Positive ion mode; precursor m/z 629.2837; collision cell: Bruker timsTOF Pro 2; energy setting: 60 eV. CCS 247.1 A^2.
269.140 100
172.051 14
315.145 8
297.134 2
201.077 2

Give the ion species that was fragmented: [2M+H]+. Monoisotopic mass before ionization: 314.1379. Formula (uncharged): C16H18N4O3. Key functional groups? carboxylic acid, amide, benzene ring, piperidine. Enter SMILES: CC1(C(=O)O)CCCN(C(=O)c2ncn(-c3ccccc3)n2)C1.
